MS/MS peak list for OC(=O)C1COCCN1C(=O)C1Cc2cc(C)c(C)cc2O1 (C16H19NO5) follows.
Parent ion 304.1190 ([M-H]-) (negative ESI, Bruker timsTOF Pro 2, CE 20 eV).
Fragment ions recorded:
strong (>30%): 191.071
medium (5-30%): 147.081 170.046 173.061 260.130 304.119
CCS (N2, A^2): 181.5
